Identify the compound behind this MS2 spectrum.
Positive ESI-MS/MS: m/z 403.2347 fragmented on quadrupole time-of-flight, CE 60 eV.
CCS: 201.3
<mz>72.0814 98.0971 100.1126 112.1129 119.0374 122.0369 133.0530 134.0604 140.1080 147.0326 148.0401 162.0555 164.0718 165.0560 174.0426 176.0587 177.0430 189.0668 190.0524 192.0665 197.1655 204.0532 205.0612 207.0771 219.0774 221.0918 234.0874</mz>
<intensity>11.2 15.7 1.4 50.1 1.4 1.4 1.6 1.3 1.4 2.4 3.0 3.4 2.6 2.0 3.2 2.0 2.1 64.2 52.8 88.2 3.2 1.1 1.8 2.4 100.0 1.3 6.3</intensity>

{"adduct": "[M+H]+", "neutral_mass": "402.2267", "precursor_ion": "C21H31N4O4+", "fragments": "219.0774 C11H11N2O3+, 189.0668 C10H9N2O2+, 112.1129 C7H14N+", "formula": "C21H30N4O4", "rdbe": "9", "groups": "amide; methoxy; tertiary amine; benzene ring; pyrimidine", "smiles": "CCN(CC(=O)N1CCCCCC1)Cc1nc2cc(OC)c(OC)cc2c(=O)[nH]1"}
